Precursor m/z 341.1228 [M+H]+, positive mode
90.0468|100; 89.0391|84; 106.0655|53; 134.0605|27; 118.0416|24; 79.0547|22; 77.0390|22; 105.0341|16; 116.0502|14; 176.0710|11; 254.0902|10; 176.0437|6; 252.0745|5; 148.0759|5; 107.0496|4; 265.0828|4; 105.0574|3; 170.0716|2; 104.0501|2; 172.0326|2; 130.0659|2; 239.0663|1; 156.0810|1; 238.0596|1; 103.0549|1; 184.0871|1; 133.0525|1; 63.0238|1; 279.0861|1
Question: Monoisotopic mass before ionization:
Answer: 340.1147
Question: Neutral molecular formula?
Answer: C15H15F3N4O2
Question: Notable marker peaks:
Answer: 77.0390 = phenyl
Question: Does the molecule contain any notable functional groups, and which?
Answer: amide, benzene ring, pyrazole, trifluoromethyl
Question: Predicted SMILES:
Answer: CC(=O)NCc1ccc(C(=O)Nc2cc(C(F)(F)F)n(C)n2)cc1
Question: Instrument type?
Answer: Bruker timsTOF Pro 2
Question: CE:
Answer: 60 eV
Question: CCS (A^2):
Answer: 181.8
